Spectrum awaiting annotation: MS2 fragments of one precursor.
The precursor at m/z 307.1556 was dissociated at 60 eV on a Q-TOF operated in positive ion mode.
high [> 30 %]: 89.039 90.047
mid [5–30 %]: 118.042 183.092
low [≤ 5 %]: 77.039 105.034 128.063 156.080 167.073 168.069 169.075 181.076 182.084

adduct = [M+H]+
formula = C18H18N4O
smiles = c1ccncc1NC(=O)c1ccc(Cn2nc(C)cc2C)cc1
